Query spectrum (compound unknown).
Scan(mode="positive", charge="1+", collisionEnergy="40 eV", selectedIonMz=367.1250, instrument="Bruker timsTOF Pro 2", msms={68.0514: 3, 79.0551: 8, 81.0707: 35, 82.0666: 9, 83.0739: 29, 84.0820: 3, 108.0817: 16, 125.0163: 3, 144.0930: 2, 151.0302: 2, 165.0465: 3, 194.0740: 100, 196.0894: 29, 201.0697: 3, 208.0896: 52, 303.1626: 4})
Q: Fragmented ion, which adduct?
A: [M+H]+
Q: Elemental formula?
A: C18H23ClN2O2S
Q: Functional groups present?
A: nitrile; sulfonamide; benzene ring; piperidine; aryl chloride
Q: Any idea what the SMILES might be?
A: N#CC1(CS(=O)(=O)N2CCC(c3ccc(Cl)cc3)CC2)CCCC1
